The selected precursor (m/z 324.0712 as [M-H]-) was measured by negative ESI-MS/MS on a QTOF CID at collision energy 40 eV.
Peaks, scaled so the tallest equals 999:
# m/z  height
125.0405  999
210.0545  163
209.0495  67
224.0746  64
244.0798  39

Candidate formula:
C15H16FNO4S
Enter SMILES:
COc1ccc(S(=O)(=O)Nc2cc(C)ccc2OC)c(F)c1
